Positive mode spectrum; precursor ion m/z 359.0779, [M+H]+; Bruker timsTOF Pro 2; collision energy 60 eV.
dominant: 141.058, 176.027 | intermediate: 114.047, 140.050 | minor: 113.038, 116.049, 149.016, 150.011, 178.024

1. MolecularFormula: C16H14ClF3N2O2
2. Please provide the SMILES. C1(C(=O)O)CN(Cc2ccc(Cl)c3cccnc23)CC1C(F)(F)F
